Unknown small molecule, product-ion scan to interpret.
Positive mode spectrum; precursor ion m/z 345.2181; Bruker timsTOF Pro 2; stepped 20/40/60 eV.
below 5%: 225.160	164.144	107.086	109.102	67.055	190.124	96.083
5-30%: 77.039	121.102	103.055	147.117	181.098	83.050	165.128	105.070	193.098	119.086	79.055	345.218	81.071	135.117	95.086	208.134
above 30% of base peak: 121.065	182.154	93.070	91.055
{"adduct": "[M+H]+", "formula": "C20H28N2O3", "name": "N-[(1S)-1-(3-hydroxyphenyl)ethyl]-1-(oxan-4-yl)-2-azaspiro[3.3]heptane-2-carboxamide", "smiles": "CC(NC(=O)N1CC2(CCC2)C1C1CCOCC1)c1cccc(O)c1"}
